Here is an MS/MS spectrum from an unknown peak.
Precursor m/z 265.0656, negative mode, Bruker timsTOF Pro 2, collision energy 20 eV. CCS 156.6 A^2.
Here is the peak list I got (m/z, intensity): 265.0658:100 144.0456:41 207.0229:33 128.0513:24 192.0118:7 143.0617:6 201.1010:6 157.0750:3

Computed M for [M-H]-: 265.0656 + 1.0073 = 266.0729
31 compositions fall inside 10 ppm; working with C12H14N2O3S (+1.4 ppm; RDBE 7).
Reading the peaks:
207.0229 C9H7N2O2S-, loss of C3H6O
192.0118 C9H6NO2S-, loss of C3H7NO
128.0513 C9H6N-, loss of C3H7NO3S
Hence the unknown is CC(O)CNS(=O)(=O)c1cccc2ccncc12, corresponding to C12H14N2O3S.
